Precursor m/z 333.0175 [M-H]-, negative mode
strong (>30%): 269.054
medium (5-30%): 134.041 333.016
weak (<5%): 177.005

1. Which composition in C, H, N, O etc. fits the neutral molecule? C15H11FN2O2S2
2. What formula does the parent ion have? C15H10FN2O2S2-
3. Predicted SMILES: NS(=O)(=O)c1ccc(-c2sncc2-c2ccc(F)cc2)cc1
4. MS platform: Orbitrap ID-X
5. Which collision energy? 30% (normalized)
